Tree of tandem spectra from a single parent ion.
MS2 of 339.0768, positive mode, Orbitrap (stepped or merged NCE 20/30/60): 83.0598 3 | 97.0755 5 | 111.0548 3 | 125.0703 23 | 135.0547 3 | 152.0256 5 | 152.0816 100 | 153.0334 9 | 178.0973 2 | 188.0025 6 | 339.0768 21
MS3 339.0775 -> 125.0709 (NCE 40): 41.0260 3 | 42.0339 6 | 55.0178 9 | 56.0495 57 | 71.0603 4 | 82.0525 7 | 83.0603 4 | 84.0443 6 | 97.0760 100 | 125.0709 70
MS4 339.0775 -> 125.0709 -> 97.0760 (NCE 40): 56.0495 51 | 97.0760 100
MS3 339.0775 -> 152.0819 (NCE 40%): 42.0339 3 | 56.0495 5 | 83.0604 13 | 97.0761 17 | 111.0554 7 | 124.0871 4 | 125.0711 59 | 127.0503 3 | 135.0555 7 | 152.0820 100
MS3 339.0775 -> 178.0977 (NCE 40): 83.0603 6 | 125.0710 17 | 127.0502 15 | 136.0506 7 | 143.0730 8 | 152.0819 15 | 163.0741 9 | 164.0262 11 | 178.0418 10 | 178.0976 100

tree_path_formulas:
C15H17Cl2N4O+ -(C8H7Cl2N)-> C7H10N3O+
C15H17Cl2N4O+ -(C6H5Cl2N)-> C9H12N3O+
{"adduct": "[M+H]+", "formula": "C15H16Cl2N4O", "smiles": "Cn1ccnc(N2CCN(c3cccc(Cl)c3Cl)CC2)c1=O"}
